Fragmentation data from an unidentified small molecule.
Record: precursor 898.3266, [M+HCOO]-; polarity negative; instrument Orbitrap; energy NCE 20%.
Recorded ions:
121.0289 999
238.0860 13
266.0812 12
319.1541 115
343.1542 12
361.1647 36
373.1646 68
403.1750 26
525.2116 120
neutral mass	853.3310
precursor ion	C48H52NO16-
fragments	525.2116 C29H33O9-, 319.1541 C18H23O5-, 121.0289 C7H5O2-
formula	C47H51NO14
rdbe	23
class	Prenol lipids / Diterpenoids
groups	ester, amide, ketone, alcohol, benzene ring
smiles	CC(=O)OC1C(=O)C2(C)C(O)CC3OCC3(OC(C)=O)C2C(OC(=O)c2ccccc2)C2(O)CC(OC(=O)C(O)C(NC(=O)c3ccccc3)c3ccccc3)C(C)=C1C2(C)C
